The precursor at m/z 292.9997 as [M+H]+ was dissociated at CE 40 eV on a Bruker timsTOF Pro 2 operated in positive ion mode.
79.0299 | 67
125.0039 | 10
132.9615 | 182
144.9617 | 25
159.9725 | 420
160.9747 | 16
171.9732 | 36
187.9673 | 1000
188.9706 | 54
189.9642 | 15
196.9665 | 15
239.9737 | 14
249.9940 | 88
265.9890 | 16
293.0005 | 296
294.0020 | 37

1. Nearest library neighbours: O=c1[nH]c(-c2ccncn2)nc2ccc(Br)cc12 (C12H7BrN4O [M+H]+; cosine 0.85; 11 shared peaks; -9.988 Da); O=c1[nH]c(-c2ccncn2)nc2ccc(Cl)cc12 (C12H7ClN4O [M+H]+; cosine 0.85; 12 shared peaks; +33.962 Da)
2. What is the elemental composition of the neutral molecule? C12H6Cl2N4O
3. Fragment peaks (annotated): 79.0299 C4H3N2+
4. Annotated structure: O=c1[nH]c(-c2ccncn2)nc2cc(Cl)c(Cl)cc12
